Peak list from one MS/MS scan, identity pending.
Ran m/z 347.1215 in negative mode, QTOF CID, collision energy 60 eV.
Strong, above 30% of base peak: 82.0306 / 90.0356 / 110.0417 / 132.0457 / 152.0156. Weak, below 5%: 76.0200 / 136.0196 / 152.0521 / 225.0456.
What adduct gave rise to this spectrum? [M-H]-. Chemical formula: C18H18F2N2O3. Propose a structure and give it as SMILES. CC(=O)Nc1ccc(F)c(C(=O)Nc2cc(F)ccc2OC(C)C)c1. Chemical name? 5-acetamido-2-fluoro-N-[5-fluoro-2-(propan-2-yloxy)phenyl]benzamide.
